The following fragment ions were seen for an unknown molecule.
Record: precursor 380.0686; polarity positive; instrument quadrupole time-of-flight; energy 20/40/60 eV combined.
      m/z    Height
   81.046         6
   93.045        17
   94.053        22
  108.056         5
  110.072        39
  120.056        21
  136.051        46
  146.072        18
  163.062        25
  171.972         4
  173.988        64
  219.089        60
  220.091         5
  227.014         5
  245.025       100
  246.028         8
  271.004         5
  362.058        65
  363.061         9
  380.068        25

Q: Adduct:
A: [M+H]+
Q: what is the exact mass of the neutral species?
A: 379.0603
Q: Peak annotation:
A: 362.058 C16H14Cl2N5O+, 245.025 C10H11Cl2N2O+, 219.089 C10H11N4O2+, 173.988 C7H6Cl2N+, 136.051 C6H6N3O+
Q: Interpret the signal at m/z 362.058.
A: C16H14Cl2N5O+
Q: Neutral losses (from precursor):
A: H2O (water) to 362.058
Q: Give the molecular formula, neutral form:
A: C16H15Cl2N5O2
Q: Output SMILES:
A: O=C(NCc1ccncn1)NC1CCN(c2ccc(Cl)cc2Cl)C1=O
